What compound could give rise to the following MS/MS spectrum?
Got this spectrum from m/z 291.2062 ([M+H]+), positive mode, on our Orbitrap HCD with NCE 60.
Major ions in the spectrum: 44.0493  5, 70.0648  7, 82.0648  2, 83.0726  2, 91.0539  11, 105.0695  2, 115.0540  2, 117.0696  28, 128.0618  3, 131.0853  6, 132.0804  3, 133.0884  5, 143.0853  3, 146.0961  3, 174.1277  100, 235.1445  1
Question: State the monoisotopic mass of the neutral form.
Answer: 290.1994
Question: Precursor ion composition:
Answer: C17H27N2O2+
Question: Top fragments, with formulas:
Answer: 174.1277 C12H16N+; 131.0853 C10H11+; 117.0696 C9H9+; 91.0539 C7H7+; 70.0648 C4H8N+
Question: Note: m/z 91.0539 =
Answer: C7H7+
Question: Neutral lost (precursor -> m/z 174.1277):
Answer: C5H11NO2
Question: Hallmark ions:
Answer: 91.0539 = benzyl/tropylium
Question: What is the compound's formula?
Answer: C17H26N2O2
Question: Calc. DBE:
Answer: 6
Question: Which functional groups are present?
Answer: tertiary amine; carbamate; benzene ring; piperidine
Question: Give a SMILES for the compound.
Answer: N1(C)CC(NC(=O)OC(C)(C)C)CC(c2ccccc2)C1
